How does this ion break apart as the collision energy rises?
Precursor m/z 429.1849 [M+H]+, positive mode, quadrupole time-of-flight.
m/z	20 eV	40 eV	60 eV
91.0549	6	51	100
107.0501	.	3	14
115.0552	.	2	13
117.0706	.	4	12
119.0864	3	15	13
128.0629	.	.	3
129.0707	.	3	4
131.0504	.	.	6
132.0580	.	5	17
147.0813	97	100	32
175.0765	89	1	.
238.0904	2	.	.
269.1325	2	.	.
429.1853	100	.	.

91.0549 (C7H7+) becomes the base peak at high energy, while 429.1853 (C23H29N2O4S+) holds that role at low energy.
{"fragments": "175.0765 C11H11O2+; 147.0813 C10H11O+; 132.0580 C9H8O+; 119.0864 C9H11+; 117.0706 C9H9+; 115.0552 C9H7+; 107.0501 C7H7O+; 91.0549 C7H7+", "formula": "C23H28N2O4S", "smiles": "COc1ccccc1C1(C(=O)NC2CCN(S(=O)(=O)c3ccc(C)cc3)CC2)CC1"}
